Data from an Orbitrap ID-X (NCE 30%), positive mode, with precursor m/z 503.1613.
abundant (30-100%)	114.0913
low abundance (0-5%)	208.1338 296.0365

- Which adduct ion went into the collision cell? [M+H]+
- Which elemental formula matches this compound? C25H28Cl2N4O3
- What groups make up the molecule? amide; tertiary amine; nitrile; benzene ring; pyridine; morpholine; aryl chloride
- Canonical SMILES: CCCC(NC(=O)C(C#N)=Cc1nc(Cl)ccc1Cl)c1ccc(OCCN2CCOCC2)cc1
